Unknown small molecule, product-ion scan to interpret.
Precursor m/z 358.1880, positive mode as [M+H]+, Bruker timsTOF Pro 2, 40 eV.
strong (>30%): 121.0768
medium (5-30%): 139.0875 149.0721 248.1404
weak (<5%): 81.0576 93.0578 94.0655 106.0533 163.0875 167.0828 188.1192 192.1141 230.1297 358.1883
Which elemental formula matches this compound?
C18H23N5O3
Which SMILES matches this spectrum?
C1(C)OCCN(C(=O)c2cc(N(C)C)ccn2)C1c1nc(C2CC2)no1
